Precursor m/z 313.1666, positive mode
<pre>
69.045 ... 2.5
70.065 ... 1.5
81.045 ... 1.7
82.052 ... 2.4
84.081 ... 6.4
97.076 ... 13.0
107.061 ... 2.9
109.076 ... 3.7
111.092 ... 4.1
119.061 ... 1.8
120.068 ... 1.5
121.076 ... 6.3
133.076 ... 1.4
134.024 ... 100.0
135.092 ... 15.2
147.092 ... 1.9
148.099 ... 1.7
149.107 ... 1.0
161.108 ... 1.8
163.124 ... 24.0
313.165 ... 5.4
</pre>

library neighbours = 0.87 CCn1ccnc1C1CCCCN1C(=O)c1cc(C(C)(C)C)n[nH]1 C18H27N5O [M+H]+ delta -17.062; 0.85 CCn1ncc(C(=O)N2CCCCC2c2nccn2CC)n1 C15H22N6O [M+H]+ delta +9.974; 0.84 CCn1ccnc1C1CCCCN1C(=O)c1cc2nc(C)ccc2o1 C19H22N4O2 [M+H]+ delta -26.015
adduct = [M+H]+
formula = C17H20N4O2
fragments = 163.124 C10H15N2+; 135.092 C8H11N2+; 134.024 C7H4NO2+
diagnostic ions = 84.081 = tetrahydropyridinium (piperidine type)
smiles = CCn1ccnc1C1CCCCN1C(=O)c1cc(C#N)oc1C
instrument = Bruker timsTOF Pro 2
collision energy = 40 eV
ccs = 178.6
